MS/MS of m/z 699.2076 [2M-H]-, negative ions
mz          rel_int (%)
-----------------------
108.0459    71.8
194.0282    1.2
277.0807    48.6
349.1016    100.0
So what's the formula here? C17H16F2N2O4. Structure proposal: O=C(O)CCN(Cc1cccc(F)c1F)C(=O)c1cc(C2CC2)on1. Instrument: Bruker timsTOF Pro 2. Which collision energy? 40 eV. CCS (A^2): 245.1.
